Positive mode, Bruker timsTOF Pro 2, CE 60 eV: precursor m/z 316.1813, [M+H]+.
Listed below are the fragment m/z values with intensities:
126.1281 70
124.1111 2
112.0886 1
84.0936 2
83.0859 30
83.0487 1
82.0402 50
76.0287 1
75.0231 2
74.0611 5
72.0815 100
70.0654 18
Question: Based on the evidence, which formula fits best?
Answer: C13H25N5O2S
Question: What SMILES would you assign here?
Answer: S(=O)(=O)(c1cnnn1C)N(CCN(C)C)C1CCCCC1
